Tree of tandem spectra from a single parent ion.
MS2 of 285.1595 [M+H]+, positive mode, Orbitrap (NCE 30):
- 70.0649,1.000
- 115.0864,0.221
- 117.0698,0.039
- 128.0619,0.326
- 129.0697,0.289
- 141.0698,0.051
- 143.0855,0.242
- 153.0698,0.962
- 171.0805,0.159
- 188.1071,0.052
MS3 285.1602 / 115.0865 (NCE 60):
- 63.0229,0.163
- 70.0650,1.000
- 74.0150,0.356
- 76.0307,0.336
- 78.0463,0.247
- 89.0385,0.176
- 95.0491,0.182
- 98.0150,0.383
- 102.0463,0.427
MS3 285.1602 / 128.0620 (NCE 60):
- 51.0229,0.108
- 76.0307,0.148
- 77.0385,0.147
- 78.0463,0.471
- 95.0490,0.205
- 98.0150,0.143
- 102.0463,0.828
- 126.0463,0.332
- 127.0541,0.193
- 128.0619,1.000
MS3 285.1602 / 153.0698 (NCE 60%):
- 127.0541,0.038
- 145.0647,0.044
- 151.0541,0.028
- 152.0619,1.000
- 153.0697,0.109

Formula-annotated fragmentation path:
C17H21N2O2+, minus C12H10O gives C5H11N2O+
C17H21N2O2+, minus C7H13N2O2 gives C10H8+
C17H21N2O2+, minus C5H12N2O2 gives C12H9+
{"formula": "C17H20N2O2", "smiles": "C#CCOC1Cc2ccccc2C1NC(=O)C1CCCN1"}
